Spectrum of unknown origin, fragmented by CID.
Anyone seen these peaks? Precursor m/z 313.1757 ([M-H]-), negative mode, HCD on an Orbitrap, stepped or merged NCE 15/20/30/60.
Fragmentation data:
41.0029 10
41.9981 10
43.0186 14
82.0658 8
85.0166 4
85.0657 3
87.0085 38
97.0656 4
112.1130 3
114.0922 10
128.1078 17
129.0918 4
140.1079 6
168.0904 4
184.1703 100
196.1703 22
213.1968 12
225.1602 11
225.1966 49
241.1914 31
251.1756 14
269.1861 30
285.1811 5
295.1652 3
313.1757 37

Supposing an [M-H]- ion, M works out to 313.1757 + 1.0073 = 314.1830 Da.
12 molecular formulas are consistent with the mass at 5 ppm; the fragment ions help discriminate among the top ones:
C16H27FN2OS +0.5 ppm, 66%
C13H28F2N2O2S -3.1 ppm, 93%
C15H26N2O5 -3.8 ppm, 100%
m/z 251.1756 fits C15H26N2O5 (as C14H23N2O2-) and rules out C13H28F2N2O2S.
The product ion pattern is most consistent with C15H26N2O5 (mass error -3.8 ppm, RDBE 4).
Identify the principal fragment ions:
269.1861 C14H25N2O3-, loss of carbon dioxide (CO2)
241.1914 C13H25N2O2-, loss of C2O3
225.1966 C13H25N2O-, loss of C2O4
184.1703 C11H22NO-, loss of C4H3NO4
87.0085 C3H3O3-, loss of C12H22N2O2
Bond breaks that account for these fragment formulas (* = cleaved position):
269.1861 *C1OC1C(=O)NC(CC(C)C)C(=O)NCCC(C)C
241.1914 *C(*)C(=O)NC(CC(C)C)C(=O)NCCC(C)C
184.1703 *C(CC(C)C)C(=O)NCCC(C)C
87.0085 *C1OC1C(=O)O
Our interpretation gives e-64c (C15H26N2O5): C(CNC(=O)C(CC(C)C)NC(=O)C1OC1C(=O)O)C(C)C
